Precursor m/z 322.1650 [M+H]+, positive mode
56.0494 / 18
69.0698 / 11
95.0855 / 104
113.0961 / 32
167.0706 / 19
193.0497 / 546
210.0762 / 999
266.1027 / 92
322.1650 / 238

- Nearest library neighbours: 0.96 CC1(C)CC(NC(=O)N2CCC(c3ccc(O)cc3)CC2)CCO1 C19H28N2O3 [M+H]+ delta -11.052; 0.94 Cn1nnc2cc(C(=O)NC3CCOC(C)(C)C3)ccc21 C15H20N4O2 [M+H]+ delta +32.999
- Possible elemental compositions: C17H23NO5 (+0.3 ppm), C18H27NS2 (-2.4 ppm), C10H20F5N5O (-3.4 ppm); 13 CHNOPSFCl formulas within 5 ppm
- Assigned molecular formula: C17H23NO5
- Give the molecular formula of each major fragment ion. 266.1027 C13H16NO5+, 210.0762 C10H12NO4+, 193.0497 C10H9O4+, 113.0961 C7H13O+, 95.0855 C7H11+
- Which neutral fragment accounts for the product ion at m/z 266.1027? C4H8
- What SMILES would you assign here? COc1cc(C(=O)NC2CCOC(C)(C)C2)cc2c1OCCO2
- Which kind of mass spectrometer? Orbitrap ID-X
- Collision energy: NCE 15%
